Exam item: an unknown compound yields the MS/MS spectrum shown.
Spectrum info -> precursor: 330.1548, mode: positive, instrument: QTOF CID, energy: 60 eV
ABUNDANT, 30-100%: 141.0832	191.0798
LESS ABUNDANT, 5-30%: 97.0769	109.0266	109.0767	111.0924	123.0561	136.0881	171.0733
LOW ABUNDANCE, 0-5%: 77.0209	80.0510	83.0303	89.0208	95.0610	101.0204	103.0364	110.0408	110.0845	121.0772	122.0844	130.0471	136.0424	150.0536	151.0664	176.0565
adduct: [M+H]+
formula: C14H18F3N5O
smiles: Cc1cnn(C)c1C(=O)NC(c1c(C)nn(C)c1C)C(F)(F)F
name: 1,4-dimethyl-N-[2,2,2-trifluoro-1-(1,3,5-trimethyl-1H-pyrazol-4-yl)ethyl]-1H-pyrazole-5-carboxamide
